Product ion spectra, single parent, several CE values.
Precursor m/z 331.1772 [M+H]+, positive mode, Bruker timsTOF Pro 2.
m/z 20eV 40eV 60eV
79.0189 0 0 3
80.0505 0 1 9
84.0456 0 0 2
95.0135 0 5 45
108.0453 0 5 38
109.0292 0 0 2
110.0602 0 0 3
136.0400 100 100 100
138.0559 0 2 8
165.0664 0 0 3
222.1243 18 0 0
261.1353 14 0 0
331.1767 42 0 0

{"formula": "C17H22N4O3", "smiles": "CC(C)c1nc(C2CCCN(C(=O)c3ccc(=O)n(C)c3)C2)no1"}
